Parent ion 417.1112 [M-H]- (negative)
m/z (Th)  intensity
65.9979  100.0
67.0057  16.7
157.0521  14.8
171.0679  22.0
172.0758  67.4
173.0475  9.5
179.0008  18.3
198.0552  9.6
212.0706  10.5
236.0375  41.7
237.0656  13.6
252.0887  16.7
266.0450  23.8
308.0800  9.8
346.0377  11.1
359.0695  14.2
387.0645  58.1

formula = C20H22N2O6S
fragments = 387.0645 C18H15N2O6S-; 359.0695 C17H15N2O5S-; 236.0375 C11H10NO3S-; 172.0758 C11H10NO-
smiles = COc1cc(NS(=O)(=O)c2ccc(-c3c(C)noc3C)cc2)cc(OC)c1OC
name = 4-(3,5-DIMETHYL-1,2-OXAZOL-4-YL)-N-(3,4,5-TRIMETHOXYPHENYL)BENZENE-1-SULFONAMIDE
instrument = Orbitrap ID-X
collision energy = NCE 60
